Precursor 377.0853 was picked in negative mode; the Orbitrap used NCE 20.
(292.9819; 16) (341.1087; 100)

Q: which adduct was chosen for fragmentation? [M+Cl]-
Possible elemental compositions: C12H21F3N4S2 (-0.2 ppm), C14H19FN4O3S (-0.9 ppm), C11H20F2N4O4S (-4.2 ppm); 38 CHNOPSFCl formulas within 5 ppm
Anyone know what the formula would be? C14H19FN4O3S
Proposed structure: CC(CO)NS(=O)(=O)c1cc(F)ccc1NCc1ccn(C)n1
